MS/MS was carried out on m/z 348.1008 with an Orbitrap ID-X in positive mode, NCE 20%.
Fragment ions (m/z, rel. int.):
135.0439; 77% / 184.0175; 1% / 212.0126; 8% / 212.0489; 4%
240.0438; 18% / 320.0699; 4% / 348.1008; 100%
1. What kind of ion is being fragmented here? [M+H]+
2. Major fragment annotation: 240.0438 C9H10N3O3S+, 212.0126 C7H6N3O3S+, 135.0439 C8H7O2+
3. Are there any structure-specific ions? 135.0439 = methylenedioxybenzyl or methoxybenzoyl
4. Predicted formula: C16H17N3O4S
5. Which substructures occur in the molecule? ester; ketone; methoxy; thioether; benzene ring; pyrimidine
6. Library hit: ethyl 4-amino-2-({2-[4-(methyloxy)phenyl]-2-oxoethyl}sulfanyl)pyrimidine-5-carboxylate
7. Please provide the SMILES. CCOC(=O)c1cnc(SCC(=O)c2ccc(OC)cc2)nc1N
